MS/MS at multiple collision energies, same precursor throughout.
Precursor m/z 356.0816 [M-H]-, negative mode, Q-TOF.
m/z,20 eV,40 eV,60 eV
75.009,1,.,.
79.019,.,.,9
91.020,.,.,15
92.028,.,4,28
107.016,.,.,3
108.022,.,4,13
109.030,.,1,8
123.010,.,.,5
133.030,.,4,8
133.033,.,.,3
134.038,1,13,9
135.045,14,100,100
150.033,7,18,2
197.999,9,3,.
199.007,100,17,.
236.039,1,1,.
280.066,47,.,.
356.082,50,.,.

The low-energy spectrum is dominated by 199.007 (C8H7O4S-), the high-energy spectrum by 135.045 (C8H7O2-).
Q: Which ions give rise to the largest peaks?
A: 280.066 C13H14NO4S-, 199.007 C8H7O4S-, 135.045 C8H7O2-, 134.038 C8H6O2-, 108.022 C6H4O2-, 92.028 C6H4O-, 91.020 C6H3O-
Q: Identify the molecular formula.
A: C15H19NO7S
Q: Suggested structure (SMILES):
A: COCC1(C(=O)O)CCCN1S(=O)(=O)c1cccc2c1OCCO2
